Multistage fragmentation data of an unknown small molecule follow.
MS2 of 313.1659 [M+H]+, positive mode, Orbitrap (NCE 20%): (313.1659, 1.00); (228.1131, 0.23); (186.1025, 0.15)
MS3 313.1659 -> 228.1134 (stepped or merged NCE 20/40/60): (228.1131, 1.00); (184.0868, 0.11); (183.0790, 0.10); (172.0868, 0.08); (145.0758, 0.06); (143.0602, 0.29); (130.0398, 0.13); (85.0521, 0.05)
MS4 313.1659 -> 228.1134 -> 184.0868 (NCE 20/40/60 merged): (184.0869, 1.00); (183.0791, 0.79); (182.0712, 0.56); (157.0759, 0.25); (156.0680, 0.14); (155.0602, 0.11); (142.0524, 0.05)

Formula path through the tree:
C17H21N4O2+ -(C4H7NO)-> C13H14N3O+ -(C2H4O)-> C11H10N3+
{"formula": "C17H20N4O2", "smiles": "Cc1nc2ccccc2nc1N1CCOC(C(=O)NC2CC2)C1", "name": "N-cyclopropyl-4-(3-methylquinoxalin-2-yl)morpholine-2-carboxamide"}
